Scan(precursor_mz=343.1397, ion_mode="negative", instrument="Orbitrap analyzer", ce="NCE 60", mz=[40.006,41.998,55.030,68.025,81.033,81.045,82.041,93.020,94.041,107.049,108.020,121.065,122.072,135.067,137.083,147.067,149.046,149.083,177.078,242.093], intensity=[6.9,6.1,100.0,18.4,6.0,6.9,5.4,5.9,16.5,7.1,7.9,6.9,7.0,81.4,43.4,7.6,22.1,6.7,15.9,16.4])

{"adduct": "[M-H]-", "neutral_mass": "344.1485", "precursor_ion": "C17H19N4O4-", "fragments": "149.046 C6H5N4O-; 137.083 C6H9N4-; 135.067 C6H7N4-; 94.041 C4H4N3-; 68.025 C2H2N3-", "formula": "C17H20N4O4", "rdbe": "10", "groups": "carboxylic acid; amide; methoxy; benzene ring; pyrrolidine", "smiles": "COc1cc(C)c(C(=O)N2CCCC2c2nncn2C)cc1C(=O)O"}
